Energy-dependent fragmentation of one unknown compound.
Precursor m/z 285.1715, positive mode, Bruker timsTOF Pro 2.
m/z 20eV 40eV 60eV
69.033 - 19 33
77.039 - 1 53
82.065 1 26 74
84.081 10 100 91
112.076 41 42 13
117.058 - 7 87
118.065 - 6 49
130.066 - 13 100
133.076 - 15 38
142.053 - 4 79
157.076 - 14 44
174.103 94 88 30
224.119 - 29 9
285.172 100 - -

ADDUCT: [M+H]+
FRAGMENTS: 224.119 C14H14N3+; 174.103 C10H12N3+; 157.076 C10H9N2+; 142.053 C9H6N2+; 112.076 C6H10NO+; 84.081 C5H10N+; 82.065 C5H8N+; 77.039 C6H5+
FORMULA: C16H20N4O
SMILES: Cc1cc(NC(=O)C2CCN(C)C2)nn1-c1ccccc1
NAME: 1-methyl-N-(5-methyl-1-phenyl-1H-pyrazol-3-yl)pyrrolidine-3-carboxamide
